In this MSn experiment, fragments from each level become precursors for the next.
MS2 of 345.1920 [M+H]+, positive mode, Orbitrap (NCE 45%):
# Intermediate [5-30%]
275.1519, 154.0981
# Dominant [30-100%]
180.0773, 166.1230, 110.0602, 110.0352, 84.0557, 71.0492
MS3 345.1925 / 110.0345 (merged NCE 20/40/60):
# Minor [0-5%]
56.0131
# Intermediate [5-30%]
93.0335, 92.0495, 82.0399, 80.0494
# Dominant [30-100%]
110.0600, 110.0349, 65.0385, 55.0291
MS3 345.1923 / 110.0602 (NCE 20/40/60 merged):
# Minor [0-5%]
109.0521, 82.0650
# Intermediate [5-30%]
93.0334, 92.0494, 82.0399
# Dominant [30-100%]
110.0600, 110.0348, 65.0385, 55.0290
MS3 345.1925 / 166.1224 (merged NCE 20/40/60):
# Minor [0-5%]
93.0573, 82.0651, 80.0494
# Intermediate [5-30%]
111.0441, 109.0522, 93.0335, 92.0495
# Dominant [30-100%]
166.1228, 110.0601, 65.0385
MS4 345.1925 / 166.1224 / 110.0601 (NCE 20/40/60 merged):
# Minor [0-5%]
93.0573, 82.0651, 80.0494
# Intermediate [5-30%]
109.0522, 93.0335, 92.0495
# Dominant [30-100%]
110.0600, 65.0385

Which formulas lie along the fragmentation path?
C18H25N4O3+, minus C14H21NO2 gives C4H4N3O+
C18H25N4O3+, minus C12H17N3O2 gives C6H8NO+
C18H25N4O3+, minus C8H9N3O2 gives C10H16NO+, minus C4H8 gives C6H8NO+
formula: C18H24N4O3
smiles: CCCCOc1ccc(NC(=O)Nc2cnn(C3CCOC3)c2)cc1
